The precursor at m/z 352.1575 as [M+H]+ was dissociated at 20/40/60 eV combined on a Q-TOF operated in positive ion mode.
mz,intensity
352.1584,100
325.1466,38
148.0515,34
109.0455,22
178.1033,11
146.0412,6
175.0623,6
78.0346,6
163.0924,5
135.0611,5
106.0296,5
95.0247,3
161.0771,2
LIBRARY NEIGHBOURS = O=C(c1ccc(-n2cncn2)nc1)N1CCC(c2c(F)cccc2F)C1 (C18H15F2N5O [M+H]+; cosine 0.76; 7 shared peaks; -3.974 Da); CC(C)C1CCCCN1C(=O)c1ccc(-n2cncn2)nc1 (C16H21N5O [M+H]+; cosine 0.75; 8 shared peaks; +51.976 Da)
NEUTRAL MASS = 351.1495
CANDIDATE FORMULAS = C19H18FN5O (+2.0 ppm), C11H25N7O2S2 (-2.5 ppm), C19H21N5S (-4.4 ppm), C9H24F2N5O5P (+5.4 ppm), C15H27Cl2N3O2 (+6.2 ppm); 54 CHNOPSFCl formulas within 10 ppm
FORMULA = C19H18FN5O
FRAGMENTS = 178.1033 C11H13FN+, 175.0623 C8H7N4O+, 109.0455 C7H6F+
DIAGNOSTIC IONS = 109.0455 = fluorobenzyl
SMILES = O=C(c1ccc(-n2cncn2)nc1)N1CCC(Cc2ccc(F)cc2)C1
